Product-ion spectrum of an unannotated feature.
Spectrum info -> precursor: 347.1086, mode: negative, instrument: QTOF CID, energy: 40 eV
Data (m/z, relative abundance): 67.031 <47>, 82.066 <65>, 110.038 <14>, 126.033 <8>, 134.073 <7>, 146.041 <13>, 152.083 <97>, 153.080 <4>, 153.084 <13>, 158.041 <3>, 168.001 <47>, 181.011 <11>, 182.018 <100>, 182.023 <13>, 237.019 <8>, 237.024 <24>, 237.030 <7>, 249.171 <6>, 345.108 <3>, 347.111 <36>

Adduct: [M-H]-
Formula: C17H18ClFN4O
Smiles: CCCn1nccc1C(=O)NCCc1c[nH]c2cc(F)c(Cl)cc12
